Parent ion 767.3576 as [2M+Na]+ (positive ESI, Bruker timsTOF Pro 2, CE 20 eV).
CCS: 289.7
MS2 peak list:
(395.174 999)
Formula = C24H24N2O2
Fragments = 395.174 C24H24N2NaO2+
